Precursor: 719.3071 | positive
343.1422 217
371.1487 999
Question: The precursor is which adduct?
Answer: [2M+Na]+
Question: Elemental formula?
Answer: C20H20N4O2
Question: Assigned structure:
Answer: C#CCCC1(CCNC(=O)c2nc(-c3ccccc3)oc2C2CC2)N=N1
Question: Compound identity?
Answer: N-{2-[3-(but-3-yn-1-yl)-3H-diazirin-3-yl]ethyl}-5-cyclopropyl-2-phenyl-1,3-oxazole-4-carboxamide
Question: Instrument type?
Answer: Bruker timsTOF Pro 2
Question: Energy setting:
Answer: 20 eV
Question: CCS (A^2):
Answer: 270.3
